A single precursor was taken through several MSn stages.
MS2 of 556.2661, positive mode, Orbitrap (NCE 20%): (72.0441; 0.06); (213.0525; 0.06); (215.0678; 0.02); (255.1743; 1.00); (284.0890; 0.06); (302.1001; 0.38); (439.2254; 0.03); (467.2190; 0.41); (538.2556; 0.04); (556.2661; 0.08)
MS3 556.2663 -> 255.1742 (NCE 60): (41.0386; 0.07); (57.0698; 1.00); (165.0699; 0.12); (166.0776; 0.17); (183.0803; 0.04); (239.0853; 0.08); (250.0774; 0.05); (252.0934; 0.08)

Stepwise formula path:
C32H37F3NO4+ -(C14H14F3NO3)-> C18H23O+
Q: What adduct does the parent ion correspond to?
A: [M+H]+
Q: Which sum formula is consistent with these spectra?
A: C32H36F3NO4
Q: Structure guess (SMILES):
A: Cc1cc(OC(CCC(F)(F)F)c2ccc(C(=O)NCCC(=O)O)cc2)cc(C)c1-c1ccc(C(C)(C)C)cc1
Q: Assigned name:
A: Adomeglivant
